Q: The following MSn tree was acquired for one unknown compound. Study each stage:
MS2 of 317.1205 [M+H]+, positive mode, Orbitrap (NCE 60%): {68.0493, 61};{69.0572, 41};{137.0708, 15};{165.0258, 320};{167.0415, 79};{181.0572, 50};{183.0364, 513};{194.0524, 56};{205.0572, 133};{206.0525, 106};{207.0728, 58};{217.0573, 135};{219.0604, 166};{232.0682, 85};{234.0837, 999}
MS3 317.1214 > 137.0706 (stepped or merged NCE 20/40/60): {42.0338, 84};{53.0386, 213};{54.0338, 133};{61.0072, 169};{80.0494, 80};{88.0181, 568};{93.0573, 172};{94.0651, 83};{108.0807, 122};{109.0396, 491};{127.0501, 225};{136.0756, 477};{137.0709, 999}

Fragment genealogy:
C16H15F2N4O+ -(C9H6F2N2)-> C7H9N2O+
1. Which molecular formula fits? C16H14F2N4O
2. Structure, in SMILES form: Cc1cc(C2CCCN2c2cnc3cc(F)c(F)cc3n2)no1
